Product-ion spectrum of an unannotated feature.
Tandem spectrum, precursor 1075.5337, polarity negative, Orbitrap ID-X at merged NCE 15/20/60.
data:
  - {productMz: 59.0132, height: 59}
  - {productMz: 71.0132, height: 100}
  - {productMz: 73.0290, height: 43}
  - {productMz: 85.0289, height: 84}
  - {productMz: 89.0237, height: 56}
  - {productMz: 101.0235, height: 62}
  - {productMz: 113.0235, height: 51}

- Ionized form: [M+HCOO]-
- Give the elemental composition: C51H82O21
- Which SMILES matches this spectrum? C1(O)C(C)OC(OC2C(CO)OC(OC3CCC4(C)C(=CCC5C4CCC4(C)C5CC5OC(CCC(C)COC6OC(CO)C(O)C(O)C6O)=C(C)C54)C3)C(OC3OC(C)C(O)C(O)C3O)C2O)C(O)C1O
- Name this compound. Pseudoprotodioscin
